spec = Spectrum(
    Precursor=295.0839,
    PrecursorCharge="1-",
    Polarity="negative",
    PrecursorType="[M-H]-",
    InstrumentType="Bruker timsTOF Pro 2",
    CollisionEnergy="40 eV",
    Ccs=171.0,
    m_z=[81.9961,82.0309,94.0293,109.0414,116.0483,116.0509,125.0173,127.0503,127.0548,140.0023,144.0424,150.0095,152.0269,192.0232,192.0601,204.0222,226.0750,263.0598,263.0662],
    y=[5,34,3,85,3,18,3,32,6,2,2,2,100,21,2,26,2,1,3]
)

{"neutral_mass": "296.0928", "formula": "C14H17ClN2O3", "precursor_ion": "C14H16ClN2O3-", "smiles": "c1ccc(Cl)cc1C(CNC(=O)C1CCC(=O)N1)OC"}
